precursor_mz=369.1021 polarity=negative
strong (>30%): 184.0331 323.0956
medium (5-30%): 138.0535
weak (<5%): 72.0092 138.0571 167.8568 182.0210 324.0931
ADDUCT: [M+HCOO]-
FORMULA: C16H18ClFN2O2
FRAGMENTS: 323.0956 C16H17ClFN2O2-; 184.0331 C9H8ClFN-
SMILES: O=C(NC1C=CC(CO)C1)NC1CC1c1ccc(Cl)c(F)c1
INSTRUMENT: Bruker timsTOF Pro 2
COLLISION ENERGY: 20 eV
CCS: 189.5
